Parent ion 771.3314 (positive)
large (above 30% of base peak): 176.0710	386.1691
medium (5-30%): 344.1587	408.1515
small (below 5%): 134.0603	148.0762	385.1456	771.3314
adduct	[2M+H]+
formula	C18H22F3N3O3
precursor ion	C36H45F6N6O6+
fragments	386.1691 C18H23F3N3O3+, 176.0710 C10H10NO2+, 134.0603 C8H8NO+
rdbe	8
smiles	CC(=O)Nc1cc(C(=O)NCC2CCN(C(=O)C(F)(F)F)CC2)ccc1C
instrument	Bruker timsTOF Pro 2
collision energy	20/40/60 eV combined
ccs	250.5
